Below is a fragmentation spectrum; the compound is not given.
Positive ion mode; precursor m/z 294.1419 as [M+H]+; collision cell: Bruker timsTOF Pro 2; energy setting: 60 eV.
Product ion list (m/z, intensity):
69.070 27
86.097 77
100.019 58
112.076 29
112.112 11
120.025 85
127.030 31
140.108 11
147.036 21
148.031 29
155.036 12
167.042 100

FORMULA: C15H17F2N3O
SMILES: C1CCCCN1C(=O)CCNc1c(F)cc(C#N)cc1F
